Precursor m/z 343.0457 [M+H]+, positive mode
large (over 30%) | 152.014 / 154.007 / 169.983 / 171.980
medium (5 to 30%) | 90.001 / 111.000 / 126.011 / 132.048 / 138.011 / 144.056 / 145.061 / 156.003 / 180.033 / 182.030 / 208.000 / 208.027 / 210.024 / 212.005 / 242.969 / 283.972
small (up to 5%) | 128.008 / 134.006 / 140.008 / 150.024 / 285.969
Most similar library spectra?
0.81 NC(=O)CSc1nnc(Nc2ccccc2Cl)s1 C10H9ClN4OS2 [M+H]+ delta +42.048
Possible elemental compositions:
C11H16Cl2N2O6 (-0.3 ppm), C8H12F2N6O3S2 (+1.1 ppm), C13H6F4N4O3 (+2.4 ppm), C13H15ClN4OS2 (+2.5 ppm), C14H15Cl2F3O2 (-5.0 ppm); 126 CHNOPSFCl formulas within 10 ppm
Best-fit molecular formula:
C13H15ClN4OS2
Identify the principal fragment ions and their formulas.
283.972 C10H7ClN3OS2+; 212.005 C8H7ClN3S+; 208.000 C8H6N3S2+; 132.048 C5H10NOS+; 126.011 C6H5ClN+; 111.000 C6H4Cl+; 90.001 C2H4NOS+
Structural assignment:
CC(C)NC(=O)CSc1nnc(Nc2ccccc2Cl)s1
MS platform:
Bruker timsTOF Pro 2
Energy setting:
40 eV
CCS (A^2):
180.6
